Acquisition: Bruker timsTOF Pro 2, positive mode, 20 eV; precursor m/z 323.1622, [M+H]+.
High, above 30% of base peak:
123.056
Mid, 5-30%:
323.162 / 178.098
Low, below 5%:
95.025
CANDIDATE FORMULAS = C17H18N6O (+2.2 ppm), C17H26N2S2 (+3.7 ppm), C22H20F2 (+5.0 ppm), C19H24F2S (-5.4 ppm), C18H23FO4 (-9.7 ppm); 39 CHNOPSFCl formulas within 10 ppm
FORMULA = C17H18N6O
PRECURSOR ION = C17H19N6O+
SMILES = CCn1cc(C(=O)N2CC(n3cc(-c4ccccc4)nn3)C2)cn1
